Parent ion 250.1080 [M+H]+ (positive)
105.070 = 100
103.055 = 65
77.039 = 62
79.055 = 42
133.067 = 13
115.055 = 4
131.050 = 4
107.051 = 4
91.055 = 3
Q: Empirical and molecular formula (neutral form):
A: C13H15NO4
Q: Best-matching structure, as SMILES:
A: O=C(O)CCNC(=O)C1COc2ccccc2C1
Q: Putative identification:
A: 3-[(3,4-dihydro-2H-1-benzopyran-3-yl)formamido]propanoic acid
Q: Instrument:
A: Bruker timsTOF Pro 2
Q: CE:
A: 60 eV
